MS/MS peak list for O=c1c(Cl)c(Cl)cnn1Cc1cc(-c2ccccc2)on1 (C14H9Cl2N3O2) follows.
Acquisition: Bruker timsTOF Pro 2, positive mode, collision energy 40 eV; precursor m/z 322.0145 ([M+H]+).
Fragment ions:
176.9622	100
154.0172	14
149.9513	55
130.0656	8
106.9456	17
105.0340	59
103.0549	16
77.0394	21
